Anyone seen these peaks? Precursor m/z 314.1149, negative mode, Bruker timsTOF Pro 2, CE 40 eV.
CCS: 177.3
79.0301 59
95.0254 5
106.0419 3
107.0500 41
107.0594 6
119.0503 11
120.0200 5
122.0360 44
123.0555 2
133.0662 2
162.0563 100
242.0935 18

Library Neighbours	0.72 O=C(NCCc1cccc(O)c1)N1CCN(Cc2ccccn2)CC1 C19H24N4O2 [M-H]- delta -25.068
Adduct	[M-H]-
Candidate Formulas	C16H17N3O4 (+0.9 ppm), C14H19F2N3OS (+1.5 ppm), C13H21ClF3NO2 (+2.8 ppm), C11H26ClN3OS2 (+5.1 ppm), C10H19F2N3O6 (-6.4 ppm); 44 CHNOPSFCl formulas within 10 ppm
Formula	C16H17N3O4
Fragments	242.0935 C13H12N3O2-, 162.0563 C9H8NO2-, 122.0360 C5H4N3O-, 107.0500 C7H7O-, 79.0301 C4H3N2-
Smiles	CCOc1cccc(CCNC(=O)c2cnc(C(=O)O)cn2)c1
